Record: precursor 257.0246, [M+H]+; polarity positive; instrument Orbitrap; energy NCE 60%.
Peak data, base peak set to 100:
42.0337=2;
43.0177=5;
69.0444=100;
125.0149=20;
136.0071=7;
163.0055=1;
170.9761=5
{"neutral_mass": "256.0170", "precursor_ion": "C11H11Cl2N2O+", "fragments": "136.0071 C8H5Cl+; 125.0149 C7H6Cl+; 69.0444 C3H5N2+", "diagnostic_ions": "125.0149 = chlorobenzyl", "formula": "C11H10Cl2N2O", "rdbe": "7", "groups": "alcohol, benzene ring, imidazole, aryl chloride", "smiles": "OC(Cn1ccnc1)c1ccc(Cl)cc1Cl"}
